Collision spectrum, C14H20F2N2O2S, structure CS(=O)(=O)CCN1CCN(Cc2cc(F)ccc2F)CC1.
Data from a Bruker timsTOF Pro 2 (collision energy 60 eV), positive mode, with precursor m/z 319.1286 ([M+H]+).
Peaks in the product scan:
70.0653 (11) C4H8N+ / 83.0608 (5) C4H7N2+ / 84.0683 (7) C4H8N2+ / 84.0809 (5) C5H10N+ / 97.0767 (2) C5H9N2+ /
98.0841 (4) C5H10N2+ / 101.0201 (8) / 107.0297 (5) C7H4F+ / 113.1077 (7) C6H13N2+ / 127.0360 (100) C7H5F2+ /
150.0585 (9) C5H12NO2S+ / 170.0776 (5) C9H10F2N+
Ion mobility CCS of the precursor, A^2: 163.6
